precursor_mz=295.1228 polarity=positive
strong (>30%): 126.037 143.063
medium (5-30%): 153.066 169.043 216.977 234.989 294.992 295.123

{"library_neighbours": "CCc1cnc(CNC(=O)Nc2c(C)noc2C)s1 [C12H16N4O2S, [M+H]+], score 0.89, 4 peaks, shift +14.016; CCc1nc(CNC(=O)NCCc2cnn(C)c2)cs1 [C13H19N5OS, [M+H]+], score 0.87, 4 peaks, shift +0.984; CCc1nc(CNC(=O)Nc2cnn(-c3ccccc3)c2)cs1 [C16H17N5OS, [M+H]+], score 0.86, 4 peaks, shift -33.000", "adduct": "[M+H]+", "neutral_mass": "294.1150", "candidate_formulas": "C14H24Cl2O2 (+0.6 ppm), C13H18N4O2S (+1.6 ppm), C11H20FN2O4P (+3.6 ppm), C18H15FN2O (-4.5 ppm); 16 CHNOPSFCl formulas within 5 ppm", "formula": "C13H18N4O2S", "rdbe": "7", "name": "3-(5-ethyl-3-methyl-1,2-oxazol-4-yl)-1-[1-(5-methyl-1,3-thiazol-2-yl)ethyl]urea", "smiles": "CCc1onc(C)c1NC(=O)NC(C)c1ncc(C)s1", "instrument": "Orbitrap ID-X", "collision_energy": "15% (normalized)"}
